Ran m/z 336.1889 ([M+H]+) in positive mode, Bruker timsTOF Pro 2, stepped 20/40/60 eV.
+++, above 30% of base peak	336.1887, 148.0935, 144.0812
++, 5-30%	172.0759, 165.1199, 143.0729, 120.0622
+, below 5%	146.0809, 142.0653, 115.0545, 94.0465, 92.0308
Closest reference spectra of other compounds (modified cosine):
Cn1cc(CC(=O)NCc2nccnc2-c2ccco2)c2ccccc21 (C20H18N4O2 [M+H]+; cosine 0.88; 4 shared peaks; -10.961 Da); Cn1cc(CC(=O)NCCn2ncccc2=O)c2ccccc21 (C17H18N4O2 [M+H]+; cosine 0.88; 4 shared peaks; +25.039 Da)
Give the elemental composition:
C18H23F2N3O
Major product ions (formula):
165.1199 C7H15F2N2+; 148.0935 C7H12F2N+; 144.0812 C10H10N+; 143.0729 C10H9N+; 120.0622 C5H8F2N+
Loss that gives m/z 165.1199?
C11H9NO
Substructure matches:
amide, tertiary amine, benzene ring, indole, piperidine
Annotated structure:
Cc1ccc2c(CC(=O)NC3CCN(CC(F)F)CC3)c[nH]c2c1
